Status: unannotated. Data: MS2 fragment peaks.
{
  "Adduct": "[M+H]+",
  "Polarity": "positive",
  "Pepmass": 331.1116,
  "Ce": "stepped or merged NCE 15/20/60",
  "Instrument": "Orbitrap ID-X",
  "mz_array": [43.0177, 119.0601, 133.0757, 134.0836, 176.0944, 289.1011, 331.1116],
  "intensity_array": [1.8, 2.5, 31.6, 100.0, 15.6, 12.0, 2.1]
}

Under [M+H]+, neutral M equals 331.1116 - 1.0073 = 330.1043 Da.
Formula: C17H18N2O3S, +1.5 ppm, RDBE 10 (one of 37 candidates at 5 ppm).
Working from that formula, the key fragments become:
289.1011 C15H17N2O2S+, loss of ketene (C2H2O)
176.0944 C10H12N2O+, loss of C7H7O2S
134.0836 C8H10N2+, loss of C9H9O3S
133.0757 C8H9N2+, loss of C9H10O3S
Record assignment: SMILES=C1CN(S(=O)(=O)c2ccc(C)cc2)c2ccccc2N1C(C)=O; formula=C17H18N2O3S
